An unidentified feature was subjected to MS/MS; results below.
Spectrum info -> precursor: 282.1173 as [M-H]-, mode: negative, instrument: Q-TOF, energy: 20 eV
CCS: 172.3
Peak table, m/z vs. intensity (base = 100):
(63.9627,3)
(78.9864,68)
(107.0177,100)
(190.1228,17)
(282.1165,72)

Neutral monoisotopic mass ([M-H]-): 282.1173 + 1.0073 = 283.1246 Da
A 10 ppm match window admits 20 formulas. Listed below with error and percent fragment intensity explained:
C14H21NO3S +1.3 ppm, 100%
C11H22FNO4S -2.8 ppm, 100%
C8H22N5O2PS +4.9 ppm, 100%
C10H20F2N3O2P -5.5 ppm, 98%
C7H18FN7O2S +6.7 ppm, 100%
Rather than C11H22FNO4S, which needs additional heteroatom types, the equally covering C14H21NO3S is selected (+1.3 ppm, RDBE 5).
Given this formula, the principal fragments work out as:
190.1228 C12H16NO-, loss of C2H4O2S
107.0177 C3H7O2S-, loss of C11H13NO
78.9864 CH3O2S-, loss of C13H17NO
63.9627 O2S-, loss of C14H20NO
All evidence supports C14H21NO3S with the connectivity CCS(=O)(=O)CC(=O)NCc1cccc(C(C)C)c1.
